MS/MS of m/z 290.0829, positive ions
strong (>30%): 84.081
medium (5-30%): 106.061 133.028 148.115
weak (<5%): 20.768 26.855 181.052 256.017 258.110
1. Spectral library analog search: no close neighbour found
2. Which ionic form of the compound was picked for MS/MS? [M+Na]+
3. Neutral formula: C13H17NO3S
4. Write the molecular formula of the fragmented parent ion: C13H17NNaO3S+
5. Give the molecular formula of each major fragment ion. 106.061 C5H9NNa+; 84.081 C5H10N+
6. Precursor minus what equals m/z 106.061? C8H8O3S
7. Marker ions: 84.081 = tetrahydropyridinium (piperidine type)
8. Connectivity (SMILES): Cc1cc(C(=O)N2CCCCC2C(=O)O)sc1C
9. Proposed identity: 1-(4,5-dimethylthiophene-2-carbonyl)piperidine-2-carboxylic acid
10. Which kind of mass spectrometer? Bruker timsTOF Pro 2
11. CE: 40 eV
12. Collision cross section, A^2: 173.1
